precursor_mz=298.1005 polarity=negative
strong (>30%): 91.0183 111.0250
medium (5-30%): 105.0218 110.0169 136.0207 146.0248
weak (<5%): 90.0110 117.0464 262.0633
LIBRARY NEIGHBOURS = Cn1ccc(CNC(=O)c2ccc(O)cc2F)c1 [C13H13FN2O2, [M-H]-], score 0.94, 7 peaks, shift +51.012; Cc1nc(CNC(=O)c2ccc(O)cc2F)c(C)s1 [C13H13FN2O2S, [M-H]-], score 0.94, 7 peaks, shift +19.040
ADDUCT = [M-H]-
FORMULA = C16H14FN3O2
FRAGMENTS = 146.0248 C8H4NO2-, 136.0207 C7H3FNO-, 111.0250 C6H4FO-, 105.0218 C6H3NO-, 91.0183 C6H3O-
SMILES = Cn1c(CNC(=O)c2ccc(O)cc2F)nc2ccccc21
INSTRUMENT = Bruker timsTOF Pro 2
COLLISION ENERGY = 60 eV
CCS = 174.4
